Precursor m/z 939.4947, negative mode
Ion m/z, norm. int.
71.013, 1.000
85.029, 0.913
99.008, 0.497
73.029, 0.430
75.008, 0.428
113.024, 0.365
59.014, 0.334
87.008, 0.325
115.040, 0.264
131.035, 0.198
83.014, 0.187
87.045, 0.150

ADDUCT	[M+HCOO]-
NEUTRAL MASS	894.4977
FORMULA	C47H74O16
PRECURSOR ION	C48H75O18-
FRAGMENTS	99.008 C4H3O3-, 85.029 C4H5O2-, 71.013 C3H3O2-
SMILES	CC1OC(OC2C(O)C(C(=O)O)OC(OC3CCC4(C)C(CCC5(C)C4C=CC4=C6CC(C)(C)CC(O)C6(C)CCC45C)C3(C)C)C2OC2OCC(O)C(O)C2O)C(O)C(O)C1O
NAME	challenge-149
INSTRUMENT	Orbitrap ID-X
COLLISION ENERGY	stepped or merged NCE 15/20/60
